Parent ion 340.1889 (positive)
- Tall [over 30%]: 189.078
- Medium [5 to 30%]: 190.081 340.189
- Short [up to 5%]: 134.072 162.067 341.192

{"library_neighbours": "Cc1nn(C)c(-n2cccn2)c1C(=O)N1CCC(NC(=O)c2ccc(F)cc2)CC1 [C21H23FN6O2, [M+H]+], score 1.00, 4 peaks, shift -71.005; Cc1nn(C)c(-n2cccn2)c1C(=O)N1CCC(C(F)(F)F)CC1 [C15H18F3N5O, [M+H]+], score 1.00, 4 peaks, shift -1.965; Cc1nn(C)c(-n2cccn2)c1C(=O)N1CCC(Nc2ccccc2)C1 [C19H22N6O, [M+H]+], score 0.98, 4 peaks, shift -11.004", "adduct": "[M+H]+", "formula": "C17H21N7O", "fragments": "189.078 C9H9N4O+, 162.067 C8H8N3O+", "name": "2',5'-dimethyl-4'-[4-(1H-pyrazol-5-yl)piperidine-1-carbonyl]-2'H-1,3'-bipyrazole", "smiles": "Cc1nn(C)c(-n2cccn2)c1C(=O)N1CCC(c2ccn[nH]2)CC1", "instrument": "Bruker timsTOF Pro 2", "collision_energy": "stepped 20/40/60 eV", "ccs": "179.7"}
